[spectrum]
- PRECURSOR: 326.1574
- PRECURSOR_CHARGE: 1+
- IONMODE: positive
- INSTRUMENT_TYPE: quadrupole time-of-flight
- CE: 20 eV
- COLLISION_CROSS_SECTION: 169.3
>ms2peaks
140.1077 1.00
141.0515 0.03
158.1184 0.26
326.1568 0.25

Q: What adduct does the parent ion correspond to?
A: [M+H]+
Q: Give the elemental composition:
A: C17H21F2NO3
Q: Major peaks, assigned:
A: 158.1184 C8H16NO2+, 141.0515 C8H7F2+, 140.1077 C8H14NO+
Q: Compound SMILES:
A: O=C(O)CCC1CCCCN1C(=O)CCc1cc(F)ccc1F
